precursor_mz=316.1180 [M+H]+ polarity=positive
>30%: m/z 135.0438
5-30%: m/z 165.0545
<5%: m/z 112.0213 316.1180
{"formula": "C17H17NO5", "diagnostic_ions": "135.0438 = methylenedioxybenzyl or methoxybenzoyl", "smiles": "COc1cccc(OC)c1C(=O)NCc1ccc2c(c1)OCO2", "instrument": "Orbitrap ID-X", "collision_energy": "NCE 30%"}
